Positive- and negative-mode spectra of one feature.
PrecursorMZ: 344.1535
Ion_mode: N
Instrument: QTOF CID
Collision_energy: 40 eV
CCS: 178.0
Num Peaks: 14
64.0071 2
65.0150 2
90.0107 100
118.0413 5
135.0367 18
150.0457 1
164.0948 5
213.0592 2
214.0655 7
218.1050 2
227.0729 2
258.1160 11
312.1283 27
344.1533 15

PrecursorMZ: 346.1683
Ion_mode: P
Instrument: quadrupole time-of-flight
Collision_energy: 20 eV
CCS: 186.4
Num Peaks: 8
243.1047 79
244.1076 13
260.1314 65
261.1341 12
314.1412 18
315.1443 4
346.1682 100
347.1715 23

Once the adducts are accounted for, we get 345.1608 from 344.1535 as [M-H]-; 345.1610 from 346.1683 as [M+H]+.
Question: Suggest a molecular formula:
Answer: C17H20FN5O2
Question: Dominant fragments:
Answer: from the [M-H]- precursor, 312.1283 C16H15FN5O-; 258.1160 C13H13FN5-; 118.0413 C6H4N3-
Question: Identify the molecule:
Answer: N-{3-[5-amino-4-cyano-1-(4-fluorophenyl)-1H-pyrazol-3-yl]propyl}-3-methoxypropanamide
Question: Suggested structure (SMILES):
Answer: COCCC(=O)NCCCc1nn(-c2ccc(F)cc2)c(N)c1C#N
